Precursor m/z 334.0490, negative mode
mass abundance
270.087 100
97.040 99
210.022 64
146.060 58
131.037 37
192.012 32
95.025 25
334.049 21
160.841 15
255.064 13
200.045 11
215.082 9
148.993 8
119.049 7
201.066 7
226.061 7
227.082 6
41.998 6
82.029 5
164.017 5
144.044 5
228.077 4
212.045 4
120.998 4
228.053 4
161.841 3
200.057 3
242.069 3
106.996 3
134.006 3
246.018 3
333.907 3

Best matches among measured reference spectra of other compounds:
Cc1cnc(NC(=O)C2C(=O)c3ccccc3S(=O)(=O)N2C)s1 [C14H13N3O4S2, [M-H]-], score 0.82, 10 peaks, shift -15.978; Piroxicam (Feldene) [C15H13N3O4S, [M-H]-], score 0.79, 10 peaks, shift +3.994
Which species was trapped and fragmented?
[M-H]-
Exact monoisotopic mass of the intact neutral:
335.0576
Formula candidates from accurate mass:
C15H14FN3OS2 (+0.1 ppm), C14H13N3O5S (-3.9 ppm), C23H7F2N (+4.8 ppm); 47 CHNOPSFCl formulas within 5 ppm
MolecularFormula:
C14H13N3O5S
Interpreted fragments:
270.087 C14H12N3O3-, 255.064 C13H9N3O3-, 210.022 C9H8NO3S-, 192.012 C9H6NO2S-, 146.060 C9H8NO-, 131.037 C8H5NO-, 97.040 C4H5N2O-, 95.025 C4H3N2O-
What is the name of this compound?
isoxicam
Structure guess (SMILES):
Cc1cc(NC(=O)C2=C(O)c3ccccc3S(=O)(=O)N2C)no1
Instrument:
Orbitrap ID-X
Collision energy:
merged NCE 20/30/60
